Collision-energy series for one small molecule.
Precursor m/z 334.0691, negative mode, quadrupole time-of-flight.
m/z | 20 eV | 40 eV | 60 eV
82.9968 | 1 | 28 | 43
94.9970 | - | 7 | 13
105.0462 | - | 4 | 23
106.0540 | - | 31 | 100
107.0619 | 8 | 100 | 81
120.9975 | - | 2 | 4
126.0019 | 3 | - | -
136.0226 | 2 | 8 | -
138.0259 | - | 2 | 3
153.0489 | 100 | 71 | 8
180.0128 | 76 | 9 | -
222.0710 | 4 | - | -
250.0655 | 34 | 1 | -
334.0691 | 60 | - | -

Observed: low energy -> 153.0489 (C7H9N2S-) base peak; high energy -> 106.0540 (C6H6N2-) base peak.
Q: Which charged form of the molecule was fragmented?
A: [M-H]-
Q: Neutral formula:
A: C15H17N3O2S2
Q: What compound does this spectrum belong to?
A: N-{4-[(methylsulfanyl)methyl]pyridin-2-yl}-2-[(thiophen-2-yl)formamido]propanamide
Q: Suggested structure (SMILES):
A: c1(CSC)ccnc(NC(=O)C(C)NC(=O)c2cccs2)c1
